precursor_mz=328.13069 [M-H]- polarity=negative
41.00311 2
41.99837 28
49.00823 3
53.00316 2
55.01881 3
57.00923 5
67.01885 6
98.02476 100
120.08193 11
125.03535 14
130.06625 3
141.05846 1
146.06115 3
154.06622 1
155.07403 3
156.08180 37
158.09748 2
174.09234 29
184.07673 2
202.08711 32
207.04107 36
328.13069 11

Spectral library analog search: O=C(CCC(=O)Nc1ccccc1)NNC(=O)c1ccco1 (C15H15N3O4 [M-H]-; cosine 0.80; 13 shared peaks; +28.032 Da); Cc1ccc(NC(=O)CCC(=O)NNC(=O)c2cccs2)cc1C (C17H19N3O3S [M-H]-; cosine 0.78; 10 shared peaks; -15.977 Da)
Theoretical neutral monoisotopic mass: 329.1376
Proposed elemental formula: C17H19N3O4
Structure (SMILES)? Cc1ccc(NC(=O)CCC(=O)NNC(=O)c2ccco2)c(C)c1
Instrument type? Orbitrap ID-X, MSn scans merged into one pseudo-MS2
Which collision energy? NCE 20/30/40/60 merged
